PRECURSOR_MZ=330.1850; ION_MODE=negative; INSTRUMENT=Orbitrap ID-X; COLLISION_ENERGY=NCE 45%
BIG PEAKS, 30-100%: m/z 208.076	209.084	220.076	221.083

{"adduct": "[M-H]-", "neutral_mass": "331.1936", "formula": "C23H25NO", "fragments": "220.076 C15H10NO-, 209.084 C14H11NO-, 208.076 C14H10NO-", "np_class": "Alkaloids / Tryptophan alkaloids / Carbazole alkaloids", "smiles": "CC(C)=CCCC1(C)C=Cc2c(c(C)cc3c2[nH]c2ccccc23)O1", "name": "C23H25NO"}
